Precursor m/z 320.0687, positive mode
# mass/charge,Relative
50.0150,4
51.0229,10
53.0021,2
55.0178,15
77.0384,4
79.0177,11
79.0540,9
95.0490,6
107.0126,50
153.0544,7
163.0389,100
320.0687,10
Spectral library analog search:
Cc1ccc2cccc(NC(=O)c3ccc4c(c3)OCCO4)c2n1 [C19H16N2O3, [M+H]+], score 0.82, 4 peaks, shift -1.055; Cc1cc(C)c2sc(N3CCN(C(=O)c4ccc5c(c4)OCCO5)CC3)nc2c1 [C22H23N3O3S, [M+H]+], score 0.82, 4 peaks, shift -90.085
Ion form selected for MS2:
[M+H]+
Which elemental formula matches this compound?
C16H14ClNO4
Fragmentation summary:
163.0389 C9H7O3+, 107.0126 C6H3O2+, 79.0177 C5H3O+
Which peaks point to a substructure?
77.0384 = phenyl
Structure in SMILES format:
COc1ccc(Cl)cc1NC(=O)c1ccc2c(c1)OCCO2
Instrument:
Orbitrap ID-X, MSn scans merged into one pseudo-MS2
Energy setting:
NCE 15/20/40/60 merged
